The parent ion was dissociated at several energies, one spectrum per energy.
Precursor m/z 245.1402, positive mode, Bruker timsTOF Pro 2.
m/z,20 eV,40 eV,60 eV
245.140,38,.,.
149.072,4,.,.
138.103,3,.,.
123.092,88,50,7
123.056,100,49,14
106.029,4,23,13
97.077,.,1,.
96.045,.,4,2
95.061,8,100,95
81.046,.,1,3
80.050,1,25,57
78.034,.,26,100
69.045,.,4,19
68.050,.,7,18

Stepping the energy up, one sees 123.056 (C6H7N2O+) lose its lead to 78.034 (C5H4N+).
{"adduct": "[M+H]+", "fragments": "123.092 C7H11N2+, 123.056 C6H7N2O+, 106.029 C6H4NO+, 95.061 C5H7N2+, 80.050 C5H6N+, 78.034 C5H4N+, 69.045 C3H5N2+", "formula": "C13H16N4O", "smiles": "CCn1cc(C(C)NC(=O)c2cccnc2)cn1", "name": "N-[1-(1-ethyl-1H-pyrazol-4-yl)ethyl]pyridine-3-carboxamide"}
